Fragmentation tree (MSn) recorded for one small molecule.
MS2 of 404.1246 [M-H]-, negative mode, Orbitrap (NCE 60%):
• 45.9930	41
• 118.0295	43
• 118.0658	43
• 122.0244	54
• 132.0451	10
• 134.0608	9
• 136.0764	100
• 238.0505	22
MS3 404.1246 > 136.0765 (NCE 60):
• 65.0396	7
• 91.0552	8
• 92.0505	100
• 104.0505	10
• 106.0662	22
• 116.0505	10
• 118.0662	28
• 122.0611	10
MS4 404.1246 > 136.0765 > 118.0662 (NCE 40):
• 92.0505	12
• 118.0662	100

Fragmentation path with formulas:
C22H18N3O5- -(C14H8N2O4)-> C8H10NO- -(H2O)-> C8H8N-
Provide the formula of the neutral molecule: C22H19N3O5. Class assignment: Anilides. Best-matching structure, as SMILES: O=C(Nc1ccccc1C(=O)Nc1ccc(CCO)cc1)c1ccc([N+](=O)[O-])cc1.
